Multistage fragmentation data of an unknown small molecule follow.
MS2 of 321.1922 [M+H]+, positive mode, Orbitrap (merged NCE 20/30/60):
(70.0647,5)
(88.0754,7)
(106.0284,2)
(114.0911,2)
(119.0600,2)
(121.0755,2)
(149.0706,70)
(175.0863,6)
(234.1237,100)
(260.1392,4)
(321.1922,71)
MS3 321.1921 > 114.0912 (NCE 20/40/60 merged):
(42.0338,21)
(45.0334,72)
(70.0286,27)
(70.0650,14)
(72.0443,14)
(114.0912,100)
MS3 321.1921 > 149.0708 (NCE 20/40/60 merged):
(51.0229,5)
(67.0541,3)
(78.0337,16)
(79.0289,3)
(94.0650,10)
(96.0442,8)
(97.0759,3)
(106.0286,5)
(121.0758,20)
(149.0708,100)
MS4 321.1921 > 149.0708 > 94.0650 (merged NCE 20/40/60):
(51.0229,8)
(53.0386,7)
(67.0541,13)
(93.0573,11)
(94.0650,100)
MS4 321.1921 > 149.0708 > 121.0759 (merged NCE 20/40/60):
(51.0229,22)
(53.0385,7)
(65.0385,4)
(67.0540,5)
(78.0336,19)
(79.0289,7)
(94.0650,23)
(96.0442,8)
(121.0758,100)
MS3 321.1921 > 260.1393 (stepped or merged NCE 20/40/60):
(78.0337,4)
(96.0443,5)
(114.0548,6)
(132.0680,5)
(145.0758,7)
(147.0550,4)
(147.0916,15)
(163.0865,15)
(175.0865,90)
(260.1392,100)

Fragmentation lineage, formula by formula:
C16H25N4O3+ -(C10H13N3O2)-> C6H12NO+
C16H25N4O3+ -(C8H16N2O2)-> C8H9N2O+ -(C2HNO)-> C6H8N+
C16H25N4O3+ -(C8H16N2O2)-> C8H9N2O+ -(CO)-> C7H9N2+
C16H25N4O3+ -(C2H7NO)-> C14H18N3O2+
1. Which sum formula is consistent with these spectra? C16H24N4O3
2. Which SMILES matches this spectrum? O=C(c1ccc(N2CCN(CCO)CC2)nc1)N1CCOCC1
